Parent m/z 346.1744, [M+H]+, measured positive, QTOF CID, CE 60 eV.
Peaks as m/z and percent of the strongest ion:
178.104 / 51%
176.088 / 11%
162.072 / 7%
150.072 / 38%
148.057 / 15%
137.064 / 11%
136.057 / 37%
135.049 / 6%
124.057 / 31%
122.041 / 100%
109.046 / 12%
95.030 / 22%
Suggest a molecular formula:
C16H22F3N3O2
Tentative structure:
O=C(NC1CCCN(c2ccccc2F)C1)N(CCO)CC(F)F
Assigned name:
3-(2,2-difluoroethyl)-1-[1-(2-fluorophenyl)piperidin-3-yl]-3-(2-hydroxyethyl)urea
